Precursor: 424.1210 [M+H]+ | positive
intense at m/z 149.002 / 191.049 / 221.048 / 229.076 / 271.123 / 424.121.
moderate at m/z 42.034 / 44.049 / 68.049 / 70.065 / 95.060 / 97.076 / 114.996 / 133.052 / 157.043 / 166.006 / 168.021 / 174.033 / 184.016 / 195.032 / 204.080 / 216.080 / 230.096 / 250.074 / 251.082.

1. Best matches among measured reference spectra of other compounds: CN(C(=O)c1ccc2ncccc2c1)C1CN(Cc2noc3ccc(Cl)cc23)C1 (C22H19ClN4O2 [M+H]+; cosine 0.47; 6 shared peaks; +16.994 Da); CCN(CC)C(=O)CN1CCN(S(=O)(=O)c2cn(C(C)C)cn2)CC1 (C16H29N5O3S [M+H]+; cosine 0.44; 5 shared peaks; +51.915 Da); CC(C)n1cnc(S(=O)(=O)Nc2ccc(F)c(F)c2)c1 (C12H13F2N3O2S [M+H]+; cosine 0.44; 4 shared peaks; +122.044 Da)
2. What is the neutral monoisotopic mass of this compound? 423.1132
3. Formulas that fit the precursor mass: C18H22ClN5O3S (+1.3 ppm), C24H14FN5O2 (+1.3 ppm), C20H23Cl2N3O3 (+4.9 ppm); 105 CHNOPSFCl formulas within 5 ppm
4. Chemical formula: C18H22ClN5O3S
5. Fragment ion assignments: 271.123 C11H19N4O2S+, 229.076 C8H13N4O2S+, 221.048 C11H10ClN2O+
6. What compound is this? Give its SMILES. CC(C)n1cnc(S(=O)(=O)N(C)C2CN(Cc3noc4ccc(Cl)cc34)C2)c1
7. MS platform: Orbitrap ID-X
8. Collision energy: stepped or merged NCE 20/30/60
